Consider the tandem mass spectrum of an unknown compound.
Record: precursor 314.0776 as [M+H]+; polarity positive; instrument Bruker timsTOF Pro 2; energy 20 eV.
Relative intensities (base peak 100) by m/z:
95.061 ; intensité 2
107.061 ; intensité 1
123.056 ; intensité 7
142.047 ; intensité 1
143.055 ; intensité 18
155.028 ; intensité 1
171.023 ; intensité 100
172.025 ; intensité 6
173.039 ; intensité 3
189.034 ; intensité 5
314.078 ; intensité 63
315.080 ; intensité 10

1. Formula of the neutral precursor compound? C13H13F2N3O2S
2. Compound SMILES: c1cc(F)cc(N(C)S(=O)(=O)c2cnc3n2CCC3)c1F
3. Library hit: N-(2,5-difluorophenyl)-N-methyl-5H,6H,7H-pyrrolo[1,2-a]imidazole-3-sulfonamide
